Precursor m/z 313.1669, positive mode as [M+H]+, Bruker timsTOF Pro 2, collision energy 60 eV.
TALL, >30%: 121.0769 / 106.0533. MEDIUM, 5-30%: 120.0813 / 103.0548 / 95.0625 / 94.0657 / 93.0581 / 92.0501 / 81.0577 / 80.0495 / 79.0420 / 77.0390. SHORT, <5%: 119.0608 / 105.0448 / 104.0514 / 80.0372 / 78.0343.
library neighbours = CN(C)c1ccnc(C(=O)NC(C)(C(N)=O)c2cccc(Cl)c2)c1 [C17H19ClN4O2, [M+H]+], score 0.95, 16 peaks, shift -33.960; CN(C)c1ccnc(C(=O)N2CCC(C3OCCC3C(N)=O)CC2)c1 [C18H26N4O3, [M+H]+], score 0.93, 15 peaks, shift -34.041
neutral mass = 312.1586
candidate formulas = C12H23F3N4S (+0.2 ppm), C17H20N4O2 (+3.2 ppm), C12H20F4N4O (+7.4 ppm); 31 CHNOPSFCl formulas within 10 ppm
formula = C17H20N4O2
smiles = CN(C)c1ccnc(C(=O)NC(C)(C(N)=O)c2ccccc2)c1
name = 2-{[4-(dimethylamino)pyridin-2-yl]formamido}-2-phenylpropanamide
